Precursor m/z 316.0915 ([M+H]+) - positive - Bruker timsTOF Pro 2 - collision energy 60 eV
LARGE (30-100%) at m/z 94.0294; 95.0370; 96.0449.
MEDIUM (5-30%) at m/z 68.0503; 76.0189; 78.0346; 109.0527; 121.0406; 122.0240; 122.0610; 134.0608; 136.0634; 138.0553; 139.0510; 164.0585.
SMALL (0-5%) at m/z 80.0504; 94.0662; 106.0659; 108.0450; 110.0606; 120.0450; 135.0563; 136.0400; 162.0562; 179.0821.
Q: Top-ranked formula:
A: C13H12F3N3O3
Q: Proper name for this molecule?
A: 5-hydroxy-N-{2-[5-(trifluoromethyl)-1,2-oxazol-3-yl]propan-2-yl}pyridine-3-carboxamide
Q: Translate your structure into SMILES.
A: CC(C)(NC(=O)c1cncc(O)c1)c1cc(C(F)(F)F)on1
